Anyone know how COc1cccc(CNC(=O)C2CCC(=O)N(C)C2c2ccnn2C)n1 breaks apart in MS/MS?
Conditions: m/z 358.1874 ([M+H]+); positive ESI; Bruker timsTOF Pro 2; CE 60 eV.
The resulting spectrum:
+++ (30-100%): 92.050 [C6H6N+], 121.077 [C7H9N2+], 122.060 [C7H8NO+], 147.056 [C8H7N2O+]. ++ (5-30%): 77.039 [C6H5+], 79.042 [C5H5N+], 79.055, 80.049 [C5H6N+], 94.065 [C6H8N+], 95.062 [C5H7N2+], 105.045 [C6H5N2+], 106.066 [C7H8N+], 107.037, 118.053 [C7H6N2+], 119.060 [C7H7N2+], 124.087 [C6H10N3+], 133.076 [C8H9N2+], 135.093 [C8H11N2+], 145.040 [C8H5N2O+], 161.072 [C9H9N2O+].
CCS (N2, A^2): 179.9
